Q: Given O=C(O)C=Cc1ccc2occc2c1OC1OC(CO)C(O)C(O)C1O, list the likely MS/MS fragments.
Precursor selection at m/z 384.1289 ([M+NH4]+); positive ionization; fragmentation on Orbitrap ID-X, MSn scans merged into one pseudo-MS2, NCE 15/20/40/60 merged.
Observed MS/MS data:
- less abundant, 5-30%: 51.023 [C4H3+] 95.049 103.054 [C8H7+] 107.049 [C7H7O+] 115.054 [C9H7+] 143.049 [C10H7O+] 159.044 [C10H7O2+]
- abundant, above 30% of base peak: 77.039 [C6H5+] 131.049 [C9H7O+] 163.039 [C9H7O3+] 187.039 [C11H7O3+] 205.050 [C11H9O4+]
